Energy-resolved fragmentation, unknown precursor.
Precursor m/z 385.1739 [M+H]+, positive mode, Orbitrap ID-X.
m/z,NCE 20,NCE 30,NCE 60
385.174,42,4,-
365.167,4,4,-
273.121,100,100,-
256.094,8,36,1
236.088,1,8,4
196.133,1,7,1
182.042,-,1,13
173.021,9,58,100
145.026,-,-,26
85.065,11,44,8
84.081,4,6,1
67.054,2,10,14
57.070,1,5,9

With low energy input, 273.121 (C13H16F3N2O+) is the prominent product ion; with high energy input, 173.021 (C8H4F3O+) is.
1. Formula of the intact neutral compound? C19H23F3N2O3
2. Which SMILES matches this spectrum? O=C(NC1CCN(C(=O)c2ccccc2C(F)(F)F)CC1)C1CCOCC1
